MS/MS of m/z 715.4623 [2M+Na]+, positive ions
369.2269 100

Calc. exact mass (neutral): 346.2369. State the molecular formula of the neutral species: C19H30N4O2. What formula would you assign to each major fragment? 369.2269 C19H30N4NaO2+. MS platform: Bruker timsTOF Pro 2. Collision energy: 60 eV. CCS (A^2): 282.4.
